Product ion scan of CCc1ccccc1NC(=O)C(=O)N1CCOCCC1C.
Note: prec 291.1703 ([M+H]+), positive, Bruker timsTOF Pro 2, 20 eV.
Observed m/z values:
strong (>30%): 219.113 88.040
medium (5-30%): 291.171 249.124 247.145 237.123 142.087 100.039 72.045
weak (<5%): 273.160 176.145 148.076 132.081 122.097 74.061 70.030
